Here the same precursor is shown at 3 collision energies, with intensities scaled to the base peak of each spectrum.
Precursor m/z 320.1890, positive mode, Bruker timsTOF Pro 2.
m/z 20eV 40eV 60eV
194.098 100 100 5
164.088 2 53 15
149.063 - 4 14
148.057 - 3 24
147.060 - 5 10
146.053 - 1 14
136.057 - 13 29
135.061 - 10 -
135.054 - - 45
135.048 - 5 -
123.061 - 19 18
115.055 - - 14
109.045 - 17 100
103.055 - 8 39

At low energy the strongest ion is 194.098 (C11H13FNO+), but at high energy 109.045 (C7H6F+) outgrows it.
Q: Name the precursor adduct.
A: [M+H]+
Q: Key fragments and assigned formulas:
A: 194.098 C11H13FNO+; 164.088 C10H11FN+; 149.063 C9H8FN+; 148.057 C9H7FN+; 146.053 C10H7F+; 136.057 C8H7FN+; 123.061 C8H8F+; 109.045 C7H6F+
Q: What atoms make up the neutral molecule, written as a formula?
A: C16H22FN5O
Q: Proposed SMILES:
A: CCCCn1nnnc1CN1CCOC(c2ccc(F)cc2)C1
